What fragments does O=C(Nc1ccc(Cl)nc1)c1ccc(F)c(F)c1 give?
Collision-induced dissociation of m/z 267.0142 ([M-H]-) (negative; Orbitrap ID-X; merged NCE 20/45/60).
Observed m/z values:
• 41.998 — 39
• 65.998 — 60
• 73.008 — 24
• 93.014 — 215
• 113.020 — 385
• 117.009 — 143
• 127.006 — 42
• 152.986 — 84
• 267.013 — 1000
